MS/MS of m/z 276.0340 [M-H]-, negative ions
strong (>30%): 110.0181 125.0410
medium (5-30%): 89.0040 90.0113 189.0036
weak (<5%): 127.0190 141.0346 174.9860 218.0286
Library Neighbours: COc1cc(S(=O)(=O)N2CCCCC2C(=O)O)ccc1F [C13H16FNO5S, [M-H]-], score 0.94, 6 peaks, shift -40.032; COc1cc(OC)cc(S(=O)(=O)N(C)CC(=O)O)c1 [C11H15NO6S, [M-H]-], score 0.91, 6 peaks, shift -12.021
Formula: C10H12FNO5S
Fragments: 189.0036 C7H6FO3S-; 125.0410 C7H6FO-; 110.0181 C6H3FO-; 90.0113 C6H2O-
Rdbe: 5
Smiles: COc1cc(S(=O)(=O)N(C)CC(=O)O)ccc1F
Name: 2-(N-methyl-4-fluoro-3-methoxybenzenesulfonamido)acetic acid
Instrument: Bruker timsTOF Pro 2
Collision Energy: 40 eV
Ccs: 154.3
